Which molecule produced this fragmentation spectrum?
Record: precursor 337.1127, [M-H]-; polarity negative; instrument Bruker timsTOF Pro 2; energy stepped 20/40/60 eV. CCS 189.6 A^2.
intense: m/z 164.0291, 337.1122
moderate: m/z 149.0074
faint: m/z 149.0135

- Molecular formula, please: C18H18N4OS
- Putative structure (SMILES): Cn1cc(-c2csc(C(NC(=O)c3ccccc3)C3CC3)n2)cn1
